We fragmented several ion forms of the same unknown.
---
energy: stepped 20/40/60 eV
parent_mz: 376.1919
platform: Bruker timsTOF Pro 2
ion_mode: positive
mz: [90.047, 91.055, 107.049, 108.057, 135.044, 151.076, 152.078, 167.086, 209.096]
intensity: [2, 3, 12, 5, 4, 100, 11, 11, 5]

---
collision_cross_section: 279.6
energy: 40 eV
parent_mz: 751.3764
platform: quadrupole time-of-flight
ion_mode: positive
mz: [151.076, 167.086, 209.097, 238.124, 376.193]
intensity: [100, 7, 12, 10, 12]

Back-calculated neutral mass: 375.1846 from 376.1919 as [M+H]+; 375.1846 from 751.3764 as [2M+H]+.
Give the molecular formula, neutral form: C24H25NO3. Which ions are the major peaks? from the [M+H]+ precursor, 209.096 C15H13O+; 167.086 C13H11+; 151.076 C9H11O2+; 108.057 C7H8O+; 107.049 C7H7O+. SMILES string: COc1ccc(CNC(=O)CC(c2ccccc2)c2ccccc2)cc1OC. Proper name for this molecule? N-[(3,4-dimethoxyphenyl)methyl]-3,3-diphenylpropanamide.
